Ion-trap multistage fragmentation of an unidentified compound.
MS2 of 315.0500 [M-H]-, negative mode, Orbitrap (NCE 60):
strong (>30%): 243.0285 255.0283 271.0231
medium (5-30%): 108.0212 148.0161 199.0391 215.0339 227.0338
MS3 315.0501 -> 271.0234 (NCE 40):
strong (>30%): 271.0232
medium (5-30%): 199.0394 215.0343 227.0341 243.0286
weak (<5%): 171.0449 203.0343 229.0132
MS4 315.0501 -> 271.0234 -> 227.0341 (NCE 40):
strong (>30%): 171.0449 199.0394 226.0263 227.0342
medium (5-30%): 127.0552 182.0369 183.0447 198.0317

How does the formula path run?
C16H11O7- -(C2H4O)-> C14H7O6- -(CO2)-> C13H7O4-
{"formula": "C16H12O7", "name": "3-O-Methylquercetin", "smiles": "COc1c(-c2ccc(O)c(O)c2)oc2cc(O)cc(O)c2c1=O", "reported_from": "Cistus laurifolius, Vitex polygama, Vellozia streptophylla and others"}
